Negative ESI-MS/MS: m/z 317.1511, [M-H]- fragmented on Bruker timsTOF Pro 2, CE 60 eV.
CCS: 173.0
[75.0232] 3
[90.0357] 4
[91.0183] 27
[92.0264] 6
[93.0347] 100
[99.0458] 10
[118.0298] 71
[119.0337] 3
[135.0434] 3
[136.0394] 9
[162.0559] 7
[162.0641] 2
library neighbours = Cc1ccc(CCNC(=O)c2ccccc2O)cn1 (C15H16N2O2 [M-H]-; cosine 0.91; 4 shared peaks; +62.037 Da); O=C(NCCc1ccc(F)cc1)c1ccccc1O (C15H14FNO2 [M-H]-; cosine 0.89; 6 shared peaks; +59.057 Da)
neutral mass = 318.1580
candidate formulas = C17H28ClFS (-0.2 ppm), C8H24FN6O4P (+1.0 ppm), C17H22N2O4 (+1.3 ppm), C7H24Cl2N10 (+6.7 ppm); 33 CHNOPSFCl formulas within 10 ppm
formula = C17H22N2O4
smiles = O=C(c1ccccc1O)N1CCCC(C(=O)N2CCOCC2)C1
name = 2-[3-(morpholine-4-carbonyl)piperidine-1-carbonyl]phenol
